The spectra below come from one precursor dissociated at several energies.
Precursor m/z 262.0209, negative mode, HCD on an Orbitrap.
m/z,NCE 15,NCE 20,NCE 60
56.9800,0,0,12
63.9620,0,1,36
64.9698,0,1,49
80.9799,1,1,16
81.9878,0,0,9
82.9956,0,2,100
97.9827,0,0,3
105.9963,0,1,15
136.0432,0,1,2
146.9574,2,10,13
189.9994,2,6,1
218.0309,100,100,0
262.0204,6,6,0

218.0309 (C8H12NO2S2-) is most intense at low collision energy but is overtaken by 82.9956 (C4H3S-) at high collision energy.
Adduct	[M-H]-
Fragments	218.0309 C8H12NO2S2-, 146.9574 C4H3O2S2-, 105.9963 C2H4NO2S-, 82.9956 C4H3S-, 80.9799 C4HS-, 64.9698 HO2S-, 63.9620 O2S-
Formula	C9H13NO4S2
Smiles	CCN(CC)S(=O)(=O)c1csc(C(=O)O)c1
